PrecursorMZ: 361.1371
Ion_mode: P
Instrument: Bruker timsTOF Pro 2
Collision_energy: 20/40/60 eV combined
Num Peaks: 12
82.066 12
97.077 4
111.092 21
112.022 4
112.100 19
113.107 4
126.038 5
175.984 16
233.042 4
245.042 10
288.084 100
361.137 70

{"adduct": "[M+H]+", "neutral_mass": "360.1290", "precursor_ion": "C14H25N4O3S2+", "fragments": "288.084 C11H18N3O2S2+, 175.984 C5H6NO2S2+, 112.100 C6H12N2+, 111.092 C6H11N2+, 82.066 C5H8N+", "formula": "C14H24N4O3S2", "rdbe": "5", "groups": "amide; tertiary amine; sulfonamide; thiazole", "smiles": "CCNC(=O)CN1CCCN(S(=O)(=O)c2sc(C)nc2C)CC1"}
